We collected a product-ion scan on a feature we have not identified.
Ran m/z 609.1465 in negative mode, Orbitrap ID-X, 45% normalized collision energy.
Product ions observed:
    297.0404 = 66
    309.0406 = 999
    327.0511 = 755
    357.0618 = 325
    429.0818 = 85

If [M-H]- is correct, the neutral compound is 609.1465 + 1.0073 = 610.1538 Da.
Mass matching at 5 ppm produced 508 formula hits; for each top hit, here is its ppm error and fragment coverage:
C22H27N8O11P +0.1 ppm, 100%
C23H27ClN8O10 -0.1 ppm, 100%
C27H30O16 +0.6 ppm, 100%
Equal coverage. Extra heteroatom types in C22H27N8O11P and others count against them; C27H30O16 stands (+0.6 ppm, RDBE 13).
Candidate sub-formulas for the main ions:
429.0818 C21H17O10-, loss of a hexose (C6H12O6)
357.0618 C18H13O8-, loss of C9H16O8
327.0511 C17H11O7-, loss of C10H18O9
309.0406 C17H9O6-, loss of C10H20O10
297.0404 C16H9O6-, loss of C11H20O10
Annotation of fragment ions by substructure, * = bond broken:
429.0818 *C1C(c2c(O)cc(O)c3c(=O)cc(-c4ccc(O)c(O)c4)oc23)OC(CO)C(O)C1O
357.0618 *C(CO)OC(*)c1c(O)cc(O)c2c(=O)cc(-c3ccc(O)c(O)c3)oc12
297.0404 *C(*)c1c(O)cc(O)c2c(=O)cc(-c3ccc(O)c(O)c3)oc12
From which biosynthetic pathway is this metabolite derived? Shikimates and Phenylpropanoids > Flavonoids
These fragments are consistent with 2''-O-beta-L-galactopyranosylorientin, C27H30O16 (O=c1cc(-c2ccc(O)c(O)c2)oc2c(C3OC(CO)C(O)C(O)C3OC3OC(CO)C(O)C(O)C3O)c(O)cc(O)c12).
